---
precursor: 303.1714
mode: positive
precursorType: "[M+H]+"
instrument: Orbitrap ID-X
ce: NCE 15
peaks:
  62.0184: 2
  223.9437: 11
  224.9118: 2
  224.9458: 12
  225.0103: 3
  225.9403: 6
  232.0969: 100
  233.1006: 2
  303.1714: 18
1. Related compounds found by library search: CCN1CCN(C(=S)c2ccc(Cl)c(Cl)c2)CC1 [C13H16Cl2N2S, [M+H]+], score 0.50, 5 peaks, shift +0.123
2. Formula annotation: C17H22N2O3
3. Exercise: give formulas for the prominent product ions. 232.0969 C13H14NO3+
4. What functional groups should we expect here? methoxy, tertiary amine, benzene ring, pyridine, pyrrolidine
5. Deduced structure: COc1ccc(OC)c2c(=O)c(CN3CCCC3)c(C)[nH]c12
6. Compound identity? 5,8-dimethoxy-2-methyl-3-(1-pyrrolidinylmethyl)-4-quinolinol
